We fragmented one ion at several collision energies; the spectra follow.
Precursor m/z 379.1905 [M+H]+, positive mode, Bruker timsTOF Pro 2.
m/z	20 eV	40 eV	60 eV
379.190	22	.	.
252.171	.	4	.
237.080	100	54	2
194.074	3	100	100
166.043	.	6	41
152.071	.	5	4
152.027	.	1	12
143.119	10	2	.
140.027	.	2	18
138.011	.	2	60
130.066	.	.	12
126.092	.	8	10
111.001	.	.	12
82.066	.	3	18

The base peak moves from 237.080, C12H14ClN2O+, at the lowest energy to 194.074, C11H13ClN+, at the highest.
What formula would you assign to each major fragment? 237.080 C12H14ClN2O+, 194.074 C11H13ClN+, 166.043 C9H9ClN+, 152.027 C8H7ClN+, 143.119 C7H15N2O+, 140.027 C7H7ClN+, 138.011 C7H5ClN+, 130.066 C9H8N+. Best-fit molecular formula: C19H27ClN4O2. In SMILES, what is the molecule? NC(=O)CC1CCN(C(=O)NC2CCCN(c3ccccc3Cl)C2)CC1.
